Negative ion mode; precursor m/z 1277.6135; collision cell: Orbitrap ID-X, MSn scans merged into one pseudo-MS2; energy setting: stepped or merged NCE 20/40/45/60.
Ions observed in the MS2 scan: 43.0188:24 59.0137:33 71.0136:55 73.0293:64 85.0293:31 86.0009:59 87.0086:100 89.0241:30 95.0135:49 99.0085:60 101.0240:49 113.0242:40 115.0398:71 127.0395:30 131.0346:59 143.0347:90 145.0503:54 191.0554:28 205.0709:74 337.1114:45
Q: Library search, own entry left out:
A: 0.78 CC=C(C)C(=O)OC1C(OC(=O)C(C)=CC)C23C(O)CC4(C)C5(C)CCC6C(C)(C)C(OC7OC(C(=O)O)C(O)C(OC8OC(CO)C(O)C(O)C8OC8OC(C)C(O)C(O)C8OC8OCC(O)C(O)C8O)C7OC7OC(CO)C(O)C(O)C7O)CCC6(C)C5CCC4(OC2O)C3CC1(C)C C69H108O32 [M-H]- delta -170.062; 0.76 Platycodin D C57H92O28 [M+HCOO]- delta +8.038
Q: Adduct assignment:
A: [M-H]-
Q: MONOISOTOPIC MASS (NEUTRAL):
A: 1278.6245
Q: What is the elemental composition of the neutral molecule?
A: C61H98O28
Q: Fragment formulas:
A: 205.0709 C8H13O6-; 143.0347 C6H7O4-; 115.0398 C5H7O3-; 87.0086 C3H3O3-; 73.0293 C3H5O2-
Q: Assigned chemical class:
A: Lipids and lipid-like molecules > Prenol lipids > Terpene glycosides
Q: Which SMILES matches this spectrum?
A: CC(=O)OC1CC2(C)C3(C)CCC4C(C)(C)C(OC5OC(C(=O)O)C(O)C(OC6OC(CO)C(O)C(O)C6OC6OC(C)C(O)C(O)C6OC6OCC(O)(CO)C6O)C5OC5OC(CO)C(O)C(O)C5O)CCC4(C)C3CCC23OCC12CCC(C)(C)CC23
